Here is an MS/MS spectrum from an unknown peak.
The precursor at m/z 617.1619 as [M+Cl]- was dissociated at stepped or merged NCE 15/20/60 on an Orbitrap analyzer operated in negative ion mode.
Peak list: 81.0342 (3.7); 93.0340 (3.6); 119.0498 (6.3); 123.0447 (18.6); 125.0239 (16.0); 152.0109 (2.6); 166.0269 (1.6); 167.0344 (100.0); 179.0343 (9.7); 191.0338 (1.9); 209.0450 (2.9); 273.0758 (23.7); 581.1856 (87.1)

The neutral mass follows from [M+Cl]- as 617.1619 - 34.9694 = 582.1925 Da.
Mass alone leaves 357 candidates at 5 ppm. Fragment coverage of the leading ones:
C29H28F2N4O7 -0.2 ppm, 69%
C19H26F4N10O7 +0.5 ppm, 69%
C27H34O14 -4.0 ppm, 99%
Since C27H34O14 explains more fragment intensity than any rival, it was chosen (-4.0 ppm, RDBE 11).
Fragment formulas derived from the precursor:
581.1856 C27H33O14-, loss of hydrogen chloride (ClH)
273.0758 C15H13O5-, loss of C12H21ClO9
167.0344 C8H7O4-, loss of C19H27ClO10
125.0239 C6H5O3-, loss of C21H29ClO11
123.0447 C7H7O2-, loss of C20H27ClO12
Fragments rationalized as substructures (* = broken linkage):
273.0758 *Oc1cc(O)c(C(=O)CCc2ccc(O)cc2)c(O)c1
167.0344 *CC(=O)c1c(O)cc(O*)cc1O
125.0239 *Oc1cc(O)c(*)c(O)c1
Answer: naringin dihydrochalcone; C27H34O14; CC1OC(OC2C(Oc3cc(O)c(C(=O)CCc4ccc(O)cc4)c(O)c3)OC(CO)C(O)C2O)C(O)C(O)C1O
